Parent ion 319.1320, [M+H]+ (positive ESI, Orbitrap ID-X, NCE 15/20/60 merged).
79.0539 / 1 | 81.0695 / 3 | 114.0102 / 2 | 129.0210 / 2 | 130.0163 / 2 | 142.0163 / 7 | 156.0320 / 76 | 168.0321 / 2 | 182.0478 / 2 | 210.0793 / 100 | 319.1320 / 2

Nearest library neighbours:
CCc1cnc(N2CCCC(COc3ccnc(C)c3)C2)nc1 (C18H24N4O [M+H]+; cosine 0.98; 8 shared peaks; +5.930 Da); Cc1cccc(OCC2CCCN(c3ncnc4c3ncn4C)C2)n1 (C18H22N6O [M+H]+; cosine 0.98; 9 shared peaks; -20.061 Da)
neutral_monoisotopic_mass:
318.1247
Formula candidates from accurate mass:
C16H19ClN4O (0.0 ppm), C8H21Cl2FN8 (-1.0 ppm), C10H23FN2O6S (-4.3 ppm), C9H16ClFN10 (+4.8 ppm), C14H18N6OS (-4.9 ppm); 28 CHNOPSFCl formulas within 5 ppm
Which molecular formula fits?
C16H19ClN4O
Resolved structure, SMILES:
c1ccc(C)nc1OCC1CCCN(c2ncc(Cl)cn2)C1
